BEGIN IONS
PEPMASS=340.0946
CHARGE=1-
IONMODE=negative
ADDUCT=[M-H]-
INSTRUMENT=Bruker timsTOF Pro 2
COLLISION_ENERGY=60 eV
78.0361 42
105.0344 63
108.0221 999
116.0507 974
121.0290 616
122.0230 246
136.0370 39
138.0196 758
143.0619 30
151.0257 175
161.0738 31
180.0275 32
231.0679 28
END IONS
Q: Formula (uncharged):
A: C17H15N3O5
Q: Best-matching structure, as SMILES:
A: NC(=O)C1Cc2ccccc2N1C(=O)COc1ccc([N+](=O)[O-])cc1
